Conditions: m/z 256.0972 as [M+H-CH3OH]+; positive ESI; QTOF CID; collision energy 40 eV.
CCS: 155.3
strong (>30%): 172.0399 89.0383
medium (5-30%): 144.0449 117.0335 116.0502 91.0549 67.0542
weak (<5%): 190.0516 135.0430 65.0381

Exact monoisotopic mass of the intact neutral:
287.1158
Which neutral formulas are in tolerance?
C16H17NO4 (+1.3 ppm), C11H20F3NO2S (-1.9 ppm), C8H21N3O6S (+3.6 ppm), C11H18ClN5O2 (+4.3 ppm), C7H22N5O3PS (-6.8 ppm); 31 CHNOPSFCl formulas within 10 ppm
Anyone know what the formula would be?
C16H17NO4
Major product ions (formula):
172.0399 C10H6NO2+, 144.0449 C9H6NO+, 116.0502 C8H6N+, 89.0383 C7H5+, 67.0542 C5H7+
Mass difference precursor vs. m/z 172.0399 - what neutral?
C5H8O
Structure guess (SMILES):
COC1CCCC1OC(=O)c1ccc(-c2cnco2)cc1
Common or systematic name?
2-methoxycyclopentyl 4-(1,3-oxazol-5-yl)benzoate
